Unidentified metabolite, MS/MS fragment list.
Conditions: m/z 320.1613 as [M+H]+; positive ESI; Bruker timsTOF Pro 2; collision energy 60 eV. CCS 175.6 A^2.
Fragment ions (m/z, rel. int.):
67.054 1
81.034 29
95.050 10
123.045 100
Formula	C16H21N3O4
Smiles	Cc1cc(C(=O)N2CCOC(c3nnc(C(C)C)o3)C2)c(C)o1
